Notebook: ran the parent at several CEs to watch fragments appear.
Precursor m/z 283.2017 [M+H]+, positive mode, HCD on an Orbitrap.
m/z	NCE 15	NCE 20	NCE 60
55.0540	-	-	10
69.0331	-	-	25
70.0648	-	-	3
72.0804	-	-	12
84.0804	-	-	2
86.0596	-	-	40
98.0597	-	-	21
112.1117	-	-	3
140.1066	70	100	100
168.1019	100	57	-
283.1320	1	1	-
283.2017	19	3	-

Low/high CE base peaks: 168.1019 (C9H14NO2+) / 140.1066 (C8H14NO+).
What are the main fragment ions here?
168.1019 C9H14NO2+, 140.1066 C8H14NO+, 98.0597 C5H8NO+, 86.0596 C4H8NO+, 72.0804 C4H10N+, 69.0331 C4H5O+
What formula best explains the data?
C15H26N2O3
Proposed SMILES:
CC(C)C(C(=O)NC1CCC(O)CC1)N1CCCC1=O
